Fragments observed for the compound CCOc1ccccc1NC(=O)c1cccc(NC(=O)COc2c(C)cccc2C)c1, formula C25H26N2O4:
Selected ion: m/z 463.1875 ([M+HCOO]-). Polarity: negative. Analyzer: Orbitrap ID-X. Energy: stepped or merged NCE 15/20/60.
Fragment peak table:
108.0449 3 C6H6NO-
121.0653 100 C8H9O-
134.0242 24 C7H4NO2-
313.1347 4 C21H17N2O-
330.1376 2
331.1454 11
359.1755 13 C23H23N2O2-
417.1815 77 C25H25N2O4-
